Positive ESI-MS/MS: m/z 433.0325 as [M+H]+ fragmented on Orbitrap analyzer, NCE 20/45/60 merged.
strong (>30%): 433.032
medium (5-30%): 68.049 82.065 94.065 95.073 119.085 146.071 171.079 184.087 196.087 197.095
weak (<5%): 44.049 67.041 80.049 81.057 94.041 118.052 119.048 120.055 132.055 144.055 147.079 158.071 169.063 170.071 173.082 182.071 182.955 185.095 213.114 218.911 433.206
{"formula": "C18H17BrN4O2S", "smiles": "N#Cc1ccc(N2CC3CN(S(=O)(=O)c4ccccc4Br)CC3C2)nc1"}
